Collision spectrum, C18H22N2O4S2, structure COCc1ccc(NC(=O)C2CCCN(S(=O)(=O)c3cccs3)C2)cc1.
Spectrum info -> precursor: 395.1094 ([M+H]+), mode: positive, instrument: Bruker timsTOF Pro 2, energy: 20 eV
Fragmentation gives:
{106.066, 100%}
{138.091, 4%}
{175.984, 4%}
{230.031, 39%}
{232.027, 4%}
{258.026, 32%}
{260.022, 4%}
{363.084, 60%}
{365.081, 8%}
{395.110, 12%}
Collision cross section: 192.3
